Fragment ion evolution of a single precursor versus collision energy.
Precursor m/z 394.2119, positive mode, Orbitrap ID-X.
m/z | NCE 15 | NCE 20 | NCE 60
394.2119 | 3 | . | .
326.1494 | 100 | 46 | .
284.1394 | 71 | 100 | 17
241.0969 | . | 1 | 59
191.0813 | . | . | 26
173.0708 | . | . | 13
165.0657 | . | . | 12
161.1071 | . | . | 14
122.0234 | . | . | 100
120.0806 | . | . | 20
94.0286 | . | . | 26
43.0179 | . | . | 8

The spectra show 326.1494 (C18H20N3O3+) as the strongest signal at low energy, with 122.0234 (C6H4NO2+) taking its place at high energy.
adduct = [M+H]+
fragments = 326.1494 C18H20N3O3+, 284.1394 C16H18N3O2+, 241.0969 C14H13N2O2+, 191.0813 C10H11N2O2+, 173.0708 C10H9N2O+, 165.0657 C8H9N2O2+, 161.1071 C10H13N2+, 122.0234 C6H4NO2+
formula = C23H27N3O3
smiles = CC(=O)c1ccc(N2CCN(C(=O)c3ccnc(OC4CCCC4)c3)CC2)cc1
